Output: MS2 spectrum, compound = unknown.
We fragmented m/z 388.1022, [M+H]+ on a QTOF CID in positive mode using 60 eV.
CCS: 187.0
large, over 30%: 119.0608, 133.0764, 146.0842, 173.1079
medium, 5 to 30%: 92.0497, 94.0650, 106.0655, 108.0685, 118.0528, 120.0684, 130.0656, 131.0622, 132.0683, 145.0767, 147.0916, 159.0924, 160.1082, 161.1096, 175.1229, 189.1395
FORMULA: C19H22BrN3O
SMILES: O=C(CNc1ccccc1N1CCCCC1)Nc1ccc(Br)cc1
